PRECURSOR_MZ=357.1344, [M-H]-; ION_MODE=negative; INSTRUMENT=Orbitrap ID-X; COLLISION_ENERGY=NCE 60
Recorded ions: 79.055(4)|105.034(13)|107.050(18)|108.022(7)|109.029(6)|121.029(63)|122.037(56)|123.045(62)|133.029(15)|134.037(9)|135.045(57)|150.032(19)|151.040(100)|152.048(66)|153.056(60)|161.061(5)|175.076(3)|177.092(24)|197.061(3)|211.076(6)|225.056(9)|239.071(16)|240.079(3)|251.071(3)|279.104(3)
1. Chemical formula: C20H22O6
2. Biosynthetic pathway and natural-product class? Polyketides; Diphenyl ethers (DPEs)
3. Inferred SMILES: CC(C)=CCc1ccc(Oc2c(O)cc(C)cc2CO)c(C(=O)O)c1O
4. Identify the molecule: 2-Hydroxy-6-[2-hydroxy-6-(hydroxymethyl)-4-methyl-phenoxy]-3-(3-methylbut-2-enyl)benzoic acid
